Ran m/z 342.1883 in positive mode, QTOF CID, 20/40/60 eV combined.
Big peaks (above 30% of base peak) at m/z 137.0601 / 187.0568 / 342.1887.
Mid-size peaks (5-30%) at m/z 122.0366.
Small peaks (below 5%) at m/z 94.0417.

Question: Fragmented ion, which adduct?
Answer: [M+H]+
Question: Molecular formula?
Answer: C18H25F2NO3
Question: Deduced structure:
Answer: COc1cc(CN2CCOC3(CCCCC3)C2)ccc1OC(F)F
